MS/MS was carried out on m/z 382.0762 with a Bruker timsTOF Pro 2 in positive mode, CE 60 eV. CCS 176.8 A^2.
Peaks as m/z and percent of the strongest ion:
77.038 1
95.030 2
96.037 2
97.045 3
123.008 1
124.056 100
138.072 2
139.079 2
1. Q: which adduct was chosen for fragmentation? [M+H]+
2. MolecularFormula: C17H16FNO6S
3. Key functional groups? carboxylic acid, aniline nitrogen, sulfonamide, benzene ring, aryl fluoride
4. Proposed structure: CCN(c1cccc(F)c1)S(=O)(=O)c1cc2c(c(C(=O)O)c1)OCCO2
